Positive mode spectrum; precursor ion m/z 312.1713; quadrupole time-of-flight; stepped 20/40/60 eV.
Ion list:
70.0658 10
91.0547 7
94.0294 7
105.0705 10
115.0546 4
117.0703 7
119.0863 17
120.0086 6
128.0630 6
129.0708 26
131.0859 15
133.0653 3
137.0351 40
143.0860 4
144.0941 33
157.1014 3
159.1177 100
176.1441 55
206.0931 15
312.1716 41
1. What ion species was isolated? [M+H]+
2. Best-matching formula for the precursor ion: C18H22N3O2+
3. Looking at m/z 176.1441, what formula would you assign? C12H18N+
4. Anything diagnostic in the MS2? 70.0658 = pyrrolinium (proline/pyrrolidine immonium)
5. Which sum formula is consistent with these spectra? C18H21N3O2
6. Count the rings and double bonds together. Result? 10
7. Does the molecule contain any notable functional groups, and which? amide, benzene ring, pyrrolidine
8. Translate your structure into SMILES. Cc1ccc(C2CCCN2C(=O)c2cc(C(N)=O)c[nH]2)cc1C
